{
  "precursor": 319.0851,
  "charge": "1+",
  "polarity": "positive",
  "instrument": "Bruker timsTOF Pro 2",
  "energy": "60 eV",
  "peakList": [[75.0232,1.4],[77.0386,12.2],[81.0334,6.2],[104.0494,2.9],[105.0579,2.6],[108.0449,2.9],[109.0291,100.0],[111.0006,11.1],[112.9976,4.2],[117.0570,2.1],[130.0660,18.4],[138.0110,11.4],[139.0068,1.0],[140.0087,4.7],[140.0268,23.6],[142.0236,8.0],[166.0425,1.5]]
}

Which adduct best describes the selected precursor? [M+H]+. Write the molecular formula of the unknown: C16H15ClN2O3. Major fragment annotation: 140.0268 C7H7ClN+, 130.0660 C9H8N+, 109.0291 C6H5O2+. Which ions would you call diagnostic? 77.0386 = phenyl. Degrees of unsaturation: 10. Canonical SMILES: Cc1ccoc1C(=O)NC1CCN(c2ccccc2Cl)C1=O.
